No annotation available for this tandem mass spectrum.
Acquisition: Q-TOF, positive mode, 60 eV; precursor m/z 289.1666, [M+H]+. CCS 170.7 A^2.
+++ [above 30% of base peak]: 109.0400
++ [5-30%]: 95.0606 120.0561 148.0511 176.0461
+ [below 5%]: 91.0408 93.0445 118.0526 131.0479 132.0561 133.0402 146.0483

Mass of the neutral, [M+H]+ basis: 289.1666 - 1.0073 = 288.1593 Da
Candidate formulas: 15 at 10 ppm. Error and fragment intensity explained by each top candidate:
C12H21FN4O3 -1.5 ppm, 69%
C15H20N4O2 +2.4 ppm, 99%
C13H25N2O3P -3.3 ppm, 69%
C10H21ClN8 +5.4 ppm, 82%
C8H17FN10O +7.8 ppm, 86%
In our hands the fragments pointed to C15H20N4O2: +2.4 ppm, RDBE 8.
Explained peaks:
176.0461 C8H6N3O2+, loss of C7H15N
148.0511 C7H6N3O+, loss of C8H15NO
120.0561 C6H6N3+, loss of C9H15NO2
109.0400 C5H5N2O+, loss of C10H16N2O
95.0606 C5H7N2+, loss of C10H14N2O2
Fragments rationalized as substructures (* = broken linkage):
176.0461 *C(=O)c1cc(-c2ccn(C)n2)on1
148.0511 *c1cc(-c2ccn(C)n2)on1
Verdict: CC(C)C1CC1CNC(=O)c1cc(-c2ccn(C)n2)on1 (formula C15H20N4O2).
